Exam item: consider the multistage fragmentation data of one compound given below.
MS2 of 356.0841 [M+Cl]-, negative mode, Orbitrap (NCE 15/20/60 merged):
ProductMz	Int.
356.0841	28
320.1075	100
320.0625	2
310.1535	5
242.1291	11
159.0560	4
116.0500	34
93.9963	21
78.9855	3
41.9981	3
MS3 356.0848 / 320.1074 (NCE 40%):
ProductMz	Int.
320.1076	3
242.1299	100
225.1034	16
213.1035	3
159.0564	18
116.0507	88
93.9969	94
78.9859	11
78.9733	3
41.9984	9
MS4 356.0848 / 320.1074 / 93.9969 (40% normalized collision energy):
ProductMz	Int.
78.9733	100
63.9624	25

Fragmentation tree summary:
C15H19ClN3O3S-, minus ClH gives C15H18N3O3S-, minus C14H14N2O gives CH4NO2S-
1. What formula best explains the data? C15H19N3O3S
2. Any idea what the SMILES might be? CS(=O)(=O)N1CCCC(NC(=O)c2cc3ccccc3[nH]2)C1
